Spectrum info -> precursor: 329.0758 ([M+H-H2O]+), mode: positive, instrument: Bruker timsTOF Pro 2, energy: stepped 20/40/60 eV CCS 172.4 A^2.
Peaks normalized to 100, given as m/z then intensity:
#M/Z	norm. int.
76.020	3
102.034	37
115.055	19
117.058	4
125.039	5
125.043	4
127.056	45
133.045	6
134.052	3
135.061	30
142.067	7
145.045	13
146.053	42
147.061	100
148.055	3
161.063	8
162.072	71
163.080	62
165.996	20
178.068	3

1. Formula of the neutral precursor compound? C17H15FN2O3S
2. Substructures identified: alcohol; nitrile; sulfonamide; benzene ring; pyrrolidine; aryl fluoride
3. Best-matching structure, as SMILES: N#Cc1ccc(S(=O)(=O)N2CC(O)CC2c2ccc(F)cc2)cc1
